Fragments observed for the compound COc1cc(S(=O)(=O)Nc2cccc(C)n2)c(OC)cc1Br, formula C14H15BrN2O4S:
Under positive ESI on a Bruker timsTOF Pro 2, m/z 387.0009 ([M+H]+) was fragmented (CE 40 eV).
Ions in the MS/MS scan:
78.046 27
80.050 14
81.058 22
108.057 94
108.069 100
124.052 17
136.052 45
154.950 13
184.960 24
188.974 11
200.955 12
202.971 8
214.969 12
215.980 12
217.976 16
230.967 11
